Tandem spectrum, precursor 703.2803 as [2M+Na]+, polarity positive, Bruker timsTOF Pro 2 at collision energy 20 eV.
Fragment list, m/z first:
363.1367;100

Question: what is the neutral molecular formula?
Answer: C16H24N2O4S
